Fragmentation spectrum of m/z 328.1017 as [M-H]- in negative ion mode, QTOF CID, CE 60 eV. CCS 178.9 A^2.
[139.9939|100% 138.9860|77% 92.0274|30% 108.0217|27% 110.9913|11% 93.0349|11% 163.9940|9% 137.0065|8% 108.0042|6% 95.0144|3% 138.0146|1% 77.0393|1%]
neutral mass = 329.1086
candidate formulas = C10H21ClFN5O2S (+0.4 ppm), C18H19NO3S (+1.3 ppm), C13H22F3NOS2 (-1.6 ppm), C10H24ClN5OS2 (-6.4 ppm), C18H16FNO4 (+8.0 ppm); 57 CHNOPSFCl formulas within 10 ppm
formula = C18H19NO3S
smiles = O=C(CS(=O)c1ccc(O)cc1)NC1(c2ccccc2)CCC1
